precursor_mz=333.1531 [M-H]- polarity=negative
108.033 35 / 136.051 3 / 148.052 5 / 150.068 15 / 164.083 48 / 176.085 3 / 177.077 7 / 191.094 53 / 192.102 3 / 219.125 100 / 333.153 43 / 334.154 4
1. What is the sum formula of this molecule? C17H20F2N4O
2. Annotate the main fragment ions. 219.125 C11H15N4O-, 191.094 C9H11N4O-, 164.083 C8H10N3O-
3. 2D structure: Cc1[nH]ncc1C(=O)N1CCN(C(C)c2ccc(F)cc2F)CC1
4. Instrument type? Bruker timsTOF Pro 2
5. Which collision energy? 40 eV
6. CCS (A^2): 187.7
